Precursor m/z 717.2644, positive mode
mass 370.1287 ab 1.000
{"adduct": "[2M+Na]+", "formula": "C19H17N5O2", "instrument": "Bruker timsTOF Pro 2", "collision_energy": "stepped 20/40/60 eV", "ccs": "249.2"}
